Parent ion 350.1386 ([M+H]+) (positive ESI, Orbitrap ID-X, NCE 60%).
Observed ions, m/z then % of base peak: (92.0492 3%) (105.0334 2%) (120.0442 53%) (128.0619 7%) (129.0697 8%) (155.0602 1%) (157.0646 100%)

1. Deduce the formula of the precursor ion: C21H20NO4+
2. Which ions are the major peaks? 157.0646 C11H9O+; 129.0697 C10H9+; 128.0619 C10H8+; 120.0442 C7H6NO+
3. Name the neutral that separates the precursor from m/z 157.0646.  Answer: C10H11NO3
4. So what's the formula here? C21H19NO4
5. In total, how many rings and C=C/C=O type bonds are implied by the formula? 13
6. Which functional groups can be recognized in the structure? ester; amide; methoxy; benzene ring; furan
7. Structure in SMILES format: COC(=O)c1ccccc1NC(=O)CCc1ccc(-c2ccccc2)o1
